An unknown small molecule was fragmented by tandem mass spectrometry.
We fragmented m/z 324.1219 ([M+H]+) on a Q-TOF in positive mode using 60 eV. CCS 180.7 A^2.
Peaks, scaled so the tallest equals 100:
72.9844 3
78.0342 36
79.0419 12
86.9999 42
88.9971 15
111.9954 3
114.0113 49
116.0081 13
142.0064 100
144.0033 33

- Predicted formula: C14H18ClN5O2
- SMILES: Cc1nc(CN2CCN(C(=O)c3cc(Cl)cn3C)CC2)no1
